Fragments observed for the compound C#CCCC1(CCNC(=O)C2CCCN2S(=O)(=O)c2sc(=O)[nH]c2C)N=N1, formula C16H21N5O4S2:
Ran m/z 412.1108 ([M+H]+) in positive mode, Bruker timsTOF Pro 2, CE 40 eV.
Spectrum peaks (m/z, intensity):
[(70.0295,8) (70.0660,100) (77.0393,10) (91.0549,9) (114.0014,38) (123.0924,12) (177.9635,28) (247.0214,15)]
Collision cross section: 190.8
